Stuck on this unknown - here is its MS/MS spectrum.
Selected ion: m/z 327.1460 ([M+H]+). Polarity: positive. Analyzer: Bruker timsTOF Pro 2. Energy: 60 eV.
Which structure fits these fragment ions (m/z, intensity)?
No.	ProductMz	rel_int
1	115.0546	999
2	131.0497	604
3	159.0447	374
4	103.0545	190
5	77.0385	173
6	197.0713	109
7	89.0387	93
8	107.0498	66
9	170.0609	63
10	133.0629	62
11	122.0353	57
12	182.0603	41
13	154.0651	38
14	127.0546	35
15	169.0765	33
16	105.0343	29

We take [M+H]+, so the intact neutral weighs 327.1460 - 1.0073 = 326.1387 Da.
10 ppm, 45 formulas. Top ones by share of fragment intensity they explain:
C17H18N4O3 +2.6 ppm, 96%
C11H19N8O2P +5.7 ppm, 95%
C10H15FN10O2 +7.3 ppm, 95%
Tied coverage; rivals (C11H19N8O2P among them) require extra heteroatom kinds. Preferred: C17H18N4O3, +2.6 ppm, RDBE 11.
Assign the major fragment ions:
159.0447 C10H7O2+, loss of C7H12N4O
131.0497 C9H7O+, loss of C8H12N4O2
127.0546 C10H7+, loss of C7H12N4O3
122.0353 C5H4N3O+, loss of C12H15NO2
115.0546 C9H7+, loss of C8H12N4O3
107.0498 C7H7O+, loss of C10H12N4O2
103.0545 C8H7+, loss of C9H12N4O3
89.0387 C7H5+, loss of C10H14N4O3
77.0385 C6H5+, loss of C11H14N4O3; phenyl
Candidate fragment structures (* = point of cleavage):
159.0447 *C(=O)C1=Cc2ccccc2OC1
131.0497 *C1=Cc2ccccc2OC1
107.0498 *COc1ccccc1*
77.0385 *c1ccccc1*
Note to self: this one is CN(C)C(=O)Cn1cc(NC(=O)C2=Cc3ccccc3OC2)cn1, C17H18N4O3.
